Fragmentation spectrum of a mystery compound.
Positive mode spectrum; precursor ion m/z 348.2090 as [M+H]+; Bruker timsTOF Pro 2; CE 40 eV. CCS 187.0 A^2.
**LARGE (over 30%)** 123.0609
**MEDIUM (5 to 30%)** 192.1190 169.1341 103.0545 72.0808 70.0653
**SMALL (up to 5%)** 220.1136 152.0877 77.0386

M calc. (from [M+H]+): 348.2090 - 1.0073 = 347.2017 Da
Q: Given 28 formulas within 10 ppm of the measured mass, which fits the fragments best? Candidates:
C19H26FN3O2 +2.4 ppm, 100%
C12H23F2N9O +6.8 ppm, 100%
C14H24F3N7 -8.1 ppm, 88%
Peak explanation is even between C19H26FN3O2 and C12H23F2N9O. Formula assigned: C19H26FN3O2 (+2.4 ppm, RDBE 8).
Fragment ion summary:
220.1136 C13H15FNO+, loss of C6H12N2O
192.1190 C12H15FN+, loss of C7H12N2O2
152.0877 C9H11FN+, loss of C10H16N2O2
123.0609 C8H8F+, loss of C11H19N3O2
103.0545 C8H7+, loss of C11H20FN3O2
72.0808 C4H10N+, loss of C15H17FN2O2
70.0653 C4H8N+, loss of C15H19FN2O2; pyrrolinium (proline/pyrrolidine immonium)
Substructures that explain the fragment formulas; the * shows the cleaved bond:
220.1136 *C(=O)CN(CCc1ccc(F)cc1)C1CC1
192.1190 *CN(CCc1ccc(F)cc1)C1CC1
152.0877 *CN(*)CCc1ccc(F)cc1
123.0609 *CCc1ccc(F)cc1
The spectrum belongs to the C19H26FN3O2 compound O=C(CN(CCc1ccc(F)cc1)C1CC1)NCC(=O)N1CCCC1.
